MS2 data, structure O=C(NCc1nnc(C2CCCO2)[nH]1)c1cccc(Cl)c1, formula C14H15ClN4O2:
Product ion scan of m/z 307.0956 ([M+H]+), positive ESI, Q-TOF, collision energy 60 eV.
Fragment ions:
74.0158=5 <C6H2+>|75.0239=8 <C6H3+>|111.0003=100 <C6H4Cl+>|138.9953=20 <C7H4ClO+>|139.0064=5
